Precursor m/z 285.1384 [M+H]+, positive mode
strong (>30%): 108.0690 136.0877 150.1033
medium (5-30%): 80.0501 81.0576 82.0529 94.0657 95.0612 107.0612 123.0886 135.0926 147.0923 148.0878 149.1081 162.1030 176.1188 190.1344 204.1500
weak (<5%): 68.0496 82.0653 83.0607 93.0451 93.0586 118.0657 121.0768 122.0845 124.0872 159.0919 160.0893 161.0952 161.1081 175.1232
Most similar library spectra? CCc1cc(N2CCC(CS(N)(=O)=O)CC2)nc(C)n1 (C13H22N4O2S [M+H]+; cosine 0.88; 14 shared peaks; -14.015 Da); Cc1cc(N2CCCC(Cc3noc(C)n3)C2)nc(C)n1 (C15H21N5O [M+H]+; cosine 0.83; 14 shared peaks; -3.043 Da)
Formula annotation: C12H20N4O2S
Main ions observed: 176.1188 C10H14N3+, 162.1030 C9H12N3+, 150.1033 C8H12N3+, 136.0877 C7H10N3+, 108.0690 C6H8N2+
Structure, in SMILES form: Cc1cc(N2CCC(CS(N)(=O)=O)CC2)nc(C)n1
MS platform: Bruker timsTOF Pro 2
Which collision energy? 60 eV
Collision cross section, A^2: 168.8
